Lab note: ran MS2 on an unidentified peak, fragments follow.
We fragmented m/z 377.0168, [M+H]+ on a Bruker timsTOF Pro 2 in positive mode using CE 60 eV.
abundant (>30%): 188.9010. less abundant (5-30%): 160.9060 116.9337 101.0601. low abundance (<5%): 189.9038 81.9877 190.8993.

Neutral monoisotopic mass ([M+H]+): 377.0168 - 1.0073 = 376.0095 Da
Allowing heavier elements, C13H17BrN2O4S fits at +0.8 ppm (RDBE 6).
Given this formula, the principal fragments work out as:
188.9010 C5H2BrOS+, loss of C8H16N2O3
160.9060 C4H2BrS+, loss of C9H16N2O4
101.0601 C5H9O2+, loss of C8H9BrN2O2S
81.9877 C4H2S+, loss of C9H16BrN2O4
Give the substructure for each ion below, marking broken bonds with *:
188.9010 *C(=O)c1ccc(Br)s1
160.9060 *c1ccc(Br)s1
101.0601 *CCCC(=O)OC
81.9877 *c1ccc(*)s1
The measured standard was methyl 4-{2-[(5-bromothiophen-2-yl)formamido]propanamido}butanoate (C13H17BrN2O4S), SMILES COC(=O)CCCNC(=O)C(C)NC(=O)c1ccc(Br)s1.
